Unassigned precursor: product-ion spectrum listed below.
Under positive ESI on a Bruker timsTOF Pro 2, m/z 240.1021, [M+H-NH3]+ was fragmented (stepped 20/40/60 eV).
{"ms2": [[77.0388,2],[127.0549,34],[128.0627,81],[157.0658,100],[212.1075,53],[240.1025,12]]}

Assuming [M+H-NH3]+, what neutral mass results? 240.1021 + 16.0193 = 256.1214 Da.
Searched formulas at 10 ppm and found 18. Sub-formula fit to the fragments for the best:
C6H18FN6O2P +0.3 ppm, 99%
C15H16N2O2 +0.8 ppm, 100%
C10H17ClN6 +4.1 ppm, 68%
C8H13FN8O +6.8 ppm, 80%
C15H16N2O2 (+0.8 ppm, RDBE 9) gives the best fit to the product ions.
Explained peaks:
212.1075 C14H14NO+, loss of carbon monoxide (CO)
157.0658 C11H9O+, loss of C4H5NO
128.0627 C10H8+, loss of C5H6NO2
127.0549 C10H7+, loss of C5H7NO2
The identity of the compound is N(C(=O)c1ccc2c(c1)CCC=C2)C1(C(N)=O)CC1, formula C15H16N2O2.
